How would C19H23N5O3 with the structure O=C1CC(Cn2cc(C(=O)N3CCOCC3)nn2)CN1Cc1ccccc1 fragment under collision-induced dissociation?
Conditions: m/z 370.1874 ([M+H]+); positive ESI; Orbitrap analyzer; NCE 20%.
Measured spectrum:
255.1127: 100 | 370.1862: 86 | 215.1178: 53 | 255.1486: 47 | 88.0755: 34 | 91.0540: 28 | 163.0387: 21 | 186.0912: 20
